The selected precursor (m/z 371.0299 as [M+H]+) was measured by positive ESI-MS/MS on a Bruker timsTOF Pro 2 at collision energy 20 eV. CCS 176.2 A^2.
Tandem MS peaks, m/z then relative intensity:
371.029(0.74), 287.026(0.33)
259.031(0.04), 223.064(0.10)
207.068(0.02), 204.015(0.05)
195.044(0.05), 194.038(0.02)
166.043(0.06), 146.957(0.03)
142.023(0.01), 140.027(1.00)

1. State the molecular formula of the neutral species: C15H15ClN2O3S2
2. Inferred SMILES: CN(C1CCN(c2ccccc2Cl)C1=O)S(=O)(=O)c1cccs1
